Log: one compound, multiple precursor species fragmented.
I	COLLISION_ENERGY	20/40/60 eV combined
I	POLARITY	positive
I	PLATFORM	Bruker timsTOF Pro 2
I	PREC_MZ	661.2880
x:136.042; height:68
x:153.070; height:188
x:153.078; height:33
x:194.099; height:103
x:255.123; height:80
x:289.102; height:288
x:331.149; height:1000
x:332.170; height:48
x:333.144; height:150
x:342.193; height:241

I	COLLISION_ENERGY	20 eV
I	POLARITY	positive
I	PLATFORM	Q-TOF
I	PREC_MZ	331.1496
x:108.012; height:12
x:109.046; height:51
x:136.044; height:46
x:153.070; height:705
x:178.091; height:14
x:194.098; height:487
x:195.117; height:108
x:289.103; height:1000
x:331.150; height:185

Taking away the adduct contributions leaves 330.1404 from 661.2880 as [2M+H]+, 330.1423 from 331.1496 as [M+H]+.
FORMULA	C15H23FN2O3S
FRAGMENTS	from the [M+H]+ precursor, 289.103 C12H18FN2O3S+; 194.098 C11H13FNO+; 136.044 C4H10NO2S+; 109.046 C7H6F+
SMILES	CC(C)N(CCCNC(=O)Cc1ccc(F)cc1)S(C)(=O)=O
